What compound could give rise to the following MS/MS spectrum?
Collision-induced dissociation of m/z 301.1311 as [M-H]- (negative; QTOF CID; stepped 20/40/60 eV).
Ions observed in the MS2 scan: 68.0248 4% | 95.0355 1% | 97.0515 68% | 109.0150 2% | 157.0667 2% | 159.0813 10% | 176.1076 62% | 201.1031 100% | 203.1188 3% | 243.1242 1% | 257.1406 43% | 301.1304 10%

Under [M-H]-, neutral M equals 301.1311 + 1.0073 = 302.1384 Da.
Considering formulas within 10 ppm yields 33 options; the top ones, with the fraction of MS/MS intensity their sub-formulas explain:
C15H18N4O3 +1.6 ppm, 100%
C9H19N8O2P +5.0 ppm, 100%
C10H18F4N4O2 +5.9 ppm, 99%
Equal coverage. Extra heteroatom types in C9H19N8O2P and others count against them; C15H18N4O3 stands (+1.6 ppm, RDBE 9).
Formulas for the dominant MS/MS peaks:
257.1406 C14H17N4O-, loss of carbon dioxide (CO2)
176.1076 C11H14NO-, loss of C4H3N3O2
159.0813 C11H11O-, loss of C4H6N4O2
97.0515 C3H5N4-, loss of C12H12O3
68.0248 C2H2N3-, loss of C13H15NO3
Substructures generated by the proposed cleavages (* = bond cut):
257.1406 *Cn1cnc(NC(=O)CCc2ccc(C)cc2C)n1
176.1076 *NC(=O)CCc1ccc(C)cc1C
159.0813 *C(=O)CCc1ccc(C)cc1C
97.0515 *Cn1cnc(N*)n1
Compound: Cc1ccc(CCC(=O)Nc2ncn(CC(=O)O)n2)c(C)c1; Formula: C15H18N4O3
